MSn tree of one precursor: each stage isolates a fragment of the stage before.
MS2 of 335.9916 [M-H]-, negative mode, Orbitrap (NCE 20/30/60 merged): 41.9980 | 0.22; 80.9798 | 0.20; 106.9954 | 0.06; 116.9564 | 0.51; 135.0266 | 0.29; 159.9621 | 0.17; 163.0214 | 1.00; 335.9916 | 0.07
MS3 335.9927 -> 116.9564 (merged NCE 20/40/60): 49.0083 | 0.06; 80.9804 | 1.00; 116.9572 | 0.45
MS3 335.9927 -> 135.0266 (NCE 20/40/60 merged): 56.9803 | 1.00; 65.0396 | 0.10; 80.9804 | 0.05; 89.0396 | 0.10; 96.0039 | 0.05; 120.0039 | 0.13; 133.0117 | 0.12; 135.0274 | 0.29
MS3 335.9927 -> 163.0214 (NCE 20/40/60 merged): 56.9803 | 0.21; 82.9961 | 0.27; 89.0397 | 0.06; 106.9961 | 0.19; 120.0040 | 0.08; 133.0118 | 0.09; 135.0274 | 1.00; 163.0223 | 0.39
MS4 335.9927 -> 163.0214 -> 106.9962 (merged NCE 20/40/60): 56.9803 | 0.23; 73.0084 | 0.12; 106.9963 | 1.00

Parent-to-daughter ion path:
C15H11ClNO2S2- -(C11H9NO2S)-> C4H2ClS-
C15H11ClNO2S2- -(C7H4ClNO2S)-> C8H7S-
C15H11ClNO2S2- -(C6H4ClNOS)-> C9H7OS- -(C3H4O)-> C6H3S-
Question: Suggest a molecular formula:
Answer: C15H12ClNO2S2
Question: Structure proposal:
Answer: c1cc(C(=O)NCC(c2ccco2)c2cccs2)sc1Cl
